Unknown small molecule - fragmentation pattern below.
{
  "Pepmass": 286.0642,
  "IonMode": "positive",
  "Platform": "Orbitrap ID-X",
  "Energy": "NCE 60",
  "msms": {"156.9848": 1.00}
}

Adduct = [M+H]+
Formula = C13H13ClFNO3
Smiles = O=C(O)C1CCCN(C(=O)c2c(F)cccc2Cl)C1
